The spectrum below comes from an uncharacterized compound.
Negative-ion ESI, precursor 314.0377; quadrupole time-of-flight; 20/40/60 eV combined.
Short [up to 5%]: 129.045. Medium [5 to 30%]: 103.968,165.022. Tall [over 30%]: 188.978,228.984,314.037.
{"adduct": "[M-H]-", "neutral_mass": "315.0444", "precursor_ion": "C12H13ClN3O3S-", "fragments": "188.978 C7H6ClO2S-", "formula": "C12H14ClN3O3S", "rdbe": "7", "groups": "aniline nitrogen; sulfonamide; benzene ring; aryl chloride", "smiles": "Cc1ccc(Cl)c(S(=O)(=O)Nc2nnc(C(C)C)o2)c1", "name": "2-chloro-5-methyl-N-[5-(propan-2-yl)-1,3,4-oxadiazol-2-yl]benzene-1-sulfonamide"}
